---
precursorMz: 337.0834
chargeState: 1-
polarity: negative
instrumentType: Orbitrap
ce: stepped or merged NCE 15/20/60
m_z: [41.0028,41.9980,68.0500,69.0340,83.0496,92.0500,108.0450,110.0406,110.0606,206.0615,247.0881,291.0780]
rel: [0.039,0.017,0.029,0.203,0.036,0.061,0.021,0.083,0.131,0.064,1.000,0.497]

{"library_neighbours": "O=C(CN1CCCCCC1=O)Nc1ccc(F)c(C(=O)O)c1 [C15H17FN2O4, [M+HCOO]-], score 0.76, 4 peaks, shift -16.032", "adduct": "[M+HCOO]-", "neutral_mass": "292.0859", "formula": "C14H13FN2O4", "neutral_losses": "CH2O2 (formic acid from the adduct) to 291.0780", "smiles": "Cc1noc(C)c1CC(=O)Nc1ccc(F)c(C(=O)O)c1"}
